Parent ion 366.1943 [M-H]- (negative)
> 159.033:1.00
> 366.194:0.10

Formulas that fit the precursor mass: C20H25N5O2 (+2.0 ppm), C12H26F5N5O2 (+2.5 ppm), C14H27F2N5O4 (-4.2 ppm); 18 CHNOPSFCl formulas within 5 ppm
Proposed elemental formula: C20H25N5O2
Which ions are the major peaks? 159.033 C9H5NO2-
Sum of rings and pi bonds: 11
What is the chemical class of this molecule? Quinolones and derivatives
Deduced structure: O=c1ccc2cc(OCCCCc3nnnn3C3CCCCC3)ccc2[nH]1
Identify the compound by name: 3,4-Dehydro Cilostazol
Instrument: Orbitrap ID-X
Energy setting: 30% (normalized)
